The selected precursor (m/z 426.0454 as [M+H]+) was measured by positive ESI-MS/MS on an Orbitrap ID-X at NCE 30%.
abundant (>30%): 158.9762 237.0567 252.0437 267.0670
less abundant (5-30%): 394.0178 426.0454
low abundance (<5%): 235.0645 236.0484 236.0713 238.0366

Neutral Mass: 425.0368
Precursor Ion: C18H18Cl2N3O3S+
Fragments: 394.0178 C17H14Cl2N3O2S+, 252.0437 C10H10N3O3S+, 158.9762 C7H5Cl2+
Neutral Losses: CH4O (methanol) to 394.0178
Formula: C18H17Cl2N3O3S
Rdbe: 11
Groups: methoxy, thioether, benzene ring, pyridine, pyrimidine, aryl chloride
Smiles: COCc1cnc2c(c1SCc1ccc(Cl)cc1Cl)c(=O)n(C)c(=O)n2C
